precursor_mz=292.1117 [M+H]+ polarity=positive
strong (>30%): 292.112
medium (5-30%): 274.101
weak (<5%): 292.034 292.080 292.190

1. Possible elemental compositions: C14H17N3O2S (+0.9 ppm), C13H19ClFNO3 (+2.3 ppm), C9H12F3N7O (-3.8 ppm); 18 CHNOPSFCl formulas within 5 ppm
2. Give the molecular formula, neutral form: C14H17N3O2S
3. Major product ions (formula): 274.101 C14H16N3OS+
4. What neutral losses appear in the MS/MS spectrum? H2O (water) to 274.101
5. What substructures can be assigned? carboxylic acid; pyrrolidine; thiophene; pyrimidine
6. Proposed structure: CCc1cc2c(N3CC(C)C(C(=O)O)C3)ncnc2s1
7. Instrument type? Orbitrap ID-X
8. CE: NCE 20%
